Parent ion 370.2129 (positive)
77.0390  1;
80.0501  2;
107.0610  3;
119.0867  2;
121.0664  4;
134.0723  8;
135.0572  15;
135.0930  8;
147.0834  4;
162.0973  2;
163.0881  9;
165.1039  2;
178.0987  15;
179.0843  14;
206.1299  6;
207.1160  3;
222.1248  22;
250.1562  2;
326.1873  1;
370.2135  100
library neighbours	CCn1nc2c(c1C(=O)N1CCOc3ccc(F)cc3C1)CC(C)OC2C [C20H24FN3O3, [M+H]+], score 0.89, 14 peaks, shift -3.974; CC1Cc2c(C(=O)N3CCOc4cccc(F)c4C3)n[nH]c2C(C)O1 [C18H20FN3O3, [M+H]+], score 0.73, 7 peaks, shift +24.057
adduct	[M+H]+
formula	C21H27N3O3
fragments	222.1248 C11H16N3O2+, 178.0987 C9H12N3O+, 135.0572 C7H7N2O+
smiles	O1CCN(C(=O)c2c3c(nn2CC)C(C)OC(C)C3)Cc2cc(C)ccc21
instrument	Bruker timsTOF Pro 2
collision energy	20/40/60 eV combined
ccs	192.4
